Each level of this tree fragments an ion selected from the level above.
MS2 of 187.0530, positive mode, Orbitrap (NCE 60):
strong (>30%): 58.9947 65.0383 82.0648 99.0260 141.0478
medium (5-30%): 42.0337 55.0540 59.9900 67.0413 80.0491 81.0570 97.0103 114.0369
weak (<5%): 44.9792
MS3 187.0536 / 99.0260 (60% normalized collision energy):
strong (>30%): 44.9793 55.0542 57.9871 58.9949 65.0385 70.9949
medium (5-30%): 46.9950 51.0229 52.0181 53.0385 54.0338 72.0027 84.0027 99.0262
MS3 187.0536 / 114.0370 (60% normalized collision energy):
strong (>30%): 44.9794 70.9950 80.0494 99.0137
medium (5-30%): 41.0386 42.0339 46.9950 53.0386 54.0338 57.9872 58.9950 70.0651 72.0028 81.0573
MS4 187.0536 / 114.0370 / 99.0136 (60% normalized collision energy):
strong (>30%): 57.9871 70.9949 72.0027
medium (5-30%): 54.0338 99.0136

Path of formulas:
C7H11N2O2S+, minus C2H3NO2 gives C5H8NS+, minus CH3 gives C4H5NS+
{"adduct": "[M+H]+", "formula": "C7H10N2O2S", "smiles": "CC(C)c1sc(N)nc1C(=O)O"}
